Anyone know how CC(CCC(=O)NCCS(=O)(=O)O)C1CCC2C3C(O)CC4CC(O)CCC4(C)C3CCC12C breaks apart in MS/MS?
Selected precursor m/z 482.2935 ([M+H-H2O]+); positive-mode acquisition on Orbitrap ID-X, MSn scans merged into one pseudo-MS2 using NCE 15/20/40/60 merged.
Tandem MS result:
81.0695, 0.29 = C6H9+
93.0695, 0.34 = C7H9+
95.0851, 0.32 = C7H11+
105.0694, 0.24 = C8H9+
107.0852, 0.37 = C8H11+
119.0851, 0.37 = C9H11+
121.1007, 0.31 = C9H13+
126.0215, 1.00 = C2H8NO3S+
133.1008, 0.29 = C10H13+
145.1008, 0.22 = C11H13+
147.1163, 0.24 = C11H15+
161.1322, 0.23 = C12H17+
201.1636, 0.30 = C15H21+
208.0637, 0.21 = C7H14NO4S+
215.1792, 0.22 = C16H23+
464.2839, 0.78 = C26H42NO4S+
